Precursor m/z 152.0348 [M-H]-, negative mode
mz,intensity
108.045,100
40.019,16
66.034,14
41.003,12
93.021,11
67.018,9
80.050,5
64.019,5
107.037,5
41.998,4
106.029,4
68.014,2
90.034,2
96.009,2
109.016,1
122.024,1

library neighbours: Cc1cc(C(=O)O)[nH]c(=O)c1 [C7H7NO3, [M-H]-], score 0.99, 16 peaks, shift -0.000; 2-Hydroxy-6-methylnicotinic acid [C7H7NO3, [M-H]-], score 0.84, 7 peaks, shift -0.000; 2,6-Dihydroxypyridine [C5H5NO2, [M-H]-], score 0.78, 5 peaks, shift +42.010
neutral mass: 153.0426
candidate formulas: C5H9F2NS (-2.0 ppm), C7H7NO3 (-3.4 ppm)
formula: C7H7NO3
neutral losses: CO2 (carbon dioxide) to 108.045
groups: carboxylic acid, pyridine
smiles: Cc1cc[nH]c(=O)c1C(=O)O
instrument: Orbitrap ID-X
collision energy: NCE 60%
